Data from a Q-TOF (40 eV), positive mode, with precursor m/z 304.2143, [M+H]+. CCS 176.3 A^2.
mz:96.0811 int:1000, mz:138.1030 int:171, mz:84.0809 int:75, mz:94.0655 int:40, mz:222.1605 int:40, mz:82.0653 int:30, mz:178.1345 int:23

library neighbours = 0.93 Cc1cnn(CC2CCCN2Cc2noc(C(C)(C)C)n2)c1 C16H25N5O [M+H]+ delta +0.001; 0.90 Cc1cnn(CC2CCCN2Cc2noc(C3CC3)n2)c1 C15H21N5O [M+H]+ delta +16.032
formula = C16H25N5O
precursor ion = C16H26N5O+
groups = tertiary amine, pyrrolidine, pyrazole
smiles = Cc1cnn(CC2CCCN2Cc2noc(CC(C)C)n2)c1
